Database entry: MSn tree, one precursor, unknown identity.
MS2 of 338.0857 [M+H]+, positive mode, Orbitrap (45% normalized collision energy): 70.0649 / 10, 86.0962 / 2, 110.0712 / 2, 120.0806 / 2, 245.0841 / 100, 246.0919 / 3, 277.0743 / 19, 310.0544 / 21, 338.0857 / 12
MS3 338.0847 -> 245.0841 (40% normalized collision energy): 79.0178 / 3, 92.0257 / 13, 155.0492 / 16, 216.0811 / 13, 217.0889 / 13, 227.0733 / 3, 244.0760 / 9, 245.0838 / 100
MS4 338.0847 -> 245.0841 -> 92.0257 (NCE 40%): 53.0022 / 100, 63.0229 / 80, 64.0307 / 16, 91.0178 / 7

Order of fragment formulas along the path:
C19H16NO3S+ -(C2H5O2S)-> C17H11NO+
Formula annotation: C19H15NO3S
Write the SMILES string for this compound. CCS(=O)(=O)c1ccc2oc(-c3ccc4ccccc4c3)nc2c1
Identity: Ezutromid
